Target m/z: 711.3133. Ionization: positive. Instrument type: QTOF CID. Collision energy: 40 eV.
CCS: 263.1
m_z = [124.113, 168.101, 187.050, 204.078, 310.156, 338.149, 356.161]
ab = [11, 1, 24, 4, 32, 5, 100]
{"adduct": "[2M+H]+", "formula": "C19H21N3O4", "rdbe": "11", "smiles": "c1(-c2cccc(C(=O)N3C(C(=O)O)CC4CCCCC43)c2)noc(C)n1", "name": "1-[3-(5-methyl-1,2,4-oxadiazol-3-yl)benzoyl]-octahydro-1H-indole-2-carboxylic acid"}
